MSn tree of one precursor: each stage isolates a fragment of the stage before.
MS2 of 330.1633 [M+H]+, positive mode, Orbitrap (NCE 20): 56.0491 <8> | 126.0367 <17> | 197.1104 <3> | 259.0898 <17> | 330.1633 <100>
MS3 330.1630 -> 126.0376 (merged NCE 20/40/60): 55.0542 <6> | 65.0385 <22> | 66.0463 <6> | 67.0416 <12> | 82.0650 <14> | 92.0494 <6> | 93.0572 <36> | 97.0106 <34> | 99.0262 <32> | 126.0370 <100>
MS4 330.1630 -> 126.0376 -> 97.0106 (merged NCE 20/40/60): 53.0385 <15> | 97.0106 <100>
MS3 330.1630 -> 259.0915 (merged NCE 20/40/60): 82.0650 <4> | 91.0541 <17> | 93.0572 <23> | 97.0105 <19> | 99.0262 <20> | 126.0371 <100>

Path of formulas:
C18H24N3OS+ -(C12H16N2O)-> C6H8NS+ -(CH3N)-> C5H5S+
C18H24N3OS+ -(C4H9N)-> C14H15N2OS+
{"formula": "C18H23N3OS", "smiles": "Cc1nc2ccccc2n1C1CN(C(=O)CSC2CCCC2)C1"}
